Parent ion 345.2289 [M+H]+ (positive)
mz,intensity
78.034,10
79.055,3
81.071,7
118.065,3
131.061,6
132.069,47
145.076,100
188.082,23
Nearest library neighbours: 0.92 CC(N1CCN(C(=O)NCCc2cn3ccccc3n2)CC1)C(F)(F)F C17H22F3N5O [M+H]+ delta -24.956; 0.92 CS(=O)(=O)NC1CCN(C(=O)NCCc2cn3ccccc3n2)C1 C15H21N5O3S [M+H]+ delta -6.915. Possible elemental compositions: C19H28N4O2 (+1.2 ppm), C9H29FN10OS (-4.2 ppm), C18H32O6 (+5.0 ppm); 23 CHNOPSFCl formulas within 10 ppm. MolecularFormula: C19H28N4O2. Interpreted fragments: 188.082 C10H10N3O+; 145.076 C9H9N2+; 132.069 C8H8N2+. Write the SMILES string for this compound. CC(C)CC1(CO)CCCN1C(=O)NCCc1cn2ccccc2n1. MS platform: Bruker timsTOF Pro 2. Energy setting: 60 eV. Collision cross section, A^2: 185.3.
